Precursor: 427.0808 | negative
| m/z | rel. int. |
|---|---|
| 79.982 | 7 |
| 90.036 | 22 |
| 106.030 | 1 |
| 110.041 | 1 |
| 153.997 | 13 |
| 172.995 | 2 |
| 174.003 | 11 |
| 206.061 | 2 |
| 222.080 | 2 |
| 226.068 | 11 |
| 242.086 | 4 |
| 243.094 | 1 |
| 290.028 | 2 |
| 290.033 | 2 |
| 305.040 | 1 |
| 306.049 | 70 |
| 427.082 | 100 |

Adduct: [M-H]-
Formula: C18H21FN2O5S2
Smiles: CC(C)(C)S(=O)(=O)Cc1cccc(NC(=O)c2ccc(S(N)(=O)=O)c(F)c2)c1
Instrument: Bruker timsTOF Pro 2
Collision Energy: 20/40/60 eV combined
Ccs: 203.2
